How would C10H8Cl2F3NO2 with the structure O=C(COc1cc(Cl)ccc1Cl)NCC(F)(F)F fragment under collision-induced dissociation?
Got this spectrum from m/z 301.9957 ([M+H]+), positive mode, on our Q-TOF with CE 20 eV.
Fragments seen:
111.0004 ... 3; 112.0375 ... 8; 140.0324 ... 15; 141.0399 ... 6; 146.9770 ... 4; 174.9719 ... 100; 301.9965 ... 9
Ion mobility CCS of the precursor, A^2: 161.1
